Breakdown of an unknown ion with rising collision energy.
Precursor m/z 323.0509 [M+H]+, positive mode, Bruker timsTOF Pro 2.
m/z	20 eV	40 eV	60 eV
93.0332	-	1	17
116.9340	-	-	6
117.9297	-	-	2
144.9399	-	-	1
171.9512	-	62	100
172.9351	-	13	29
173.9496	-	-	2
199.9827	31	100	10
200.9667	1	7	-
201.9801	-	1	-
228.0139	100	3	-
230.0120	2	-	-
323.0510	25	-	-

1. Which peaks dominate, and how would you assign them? 228.0139 C8H11BrN3+, 199.9827 C6H7BrN3+, 172.9351 C4H2BrN2O+
2. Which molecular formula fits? C13H15BrN4O
3. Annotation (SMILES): CCN(C(=O)c1c(Br)cnn1CC)c1ccncc1
